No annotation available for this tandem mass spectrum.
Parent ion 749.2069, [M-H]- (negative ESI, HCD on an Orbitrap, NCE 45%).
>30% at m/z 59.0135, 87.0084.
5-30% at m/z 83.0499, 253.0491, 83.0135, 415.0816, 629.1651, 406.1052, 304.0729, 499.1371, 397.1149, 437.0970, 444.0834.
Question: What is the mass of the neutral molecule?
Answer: 750.2160
Question: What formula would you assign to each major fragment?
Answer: 253.0491 C15H9O4-; 83.0499 C5H7O-; 59.0135 C2H3O2-
Question: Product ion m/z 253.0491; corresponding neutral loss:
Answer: C23H28O12
Question: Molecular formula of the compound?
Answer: C38H38O16
Question: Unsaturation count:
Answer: 20
Question: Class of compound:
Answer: Lignans, neolignans and related compounds
Question: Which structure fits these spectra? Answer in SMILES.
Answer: CC(=O)OC(C)C1C(C)(O)CC(=O)C23OC12C(=O)c1ccc(-c2ccc4c(c2O)C(O)C25OC2(C4=O)C(C(C)OC(C)=O)C(C)(O)CC5=O)c(O)c1C3O
Question: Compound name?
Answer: Julichrome Q3-3
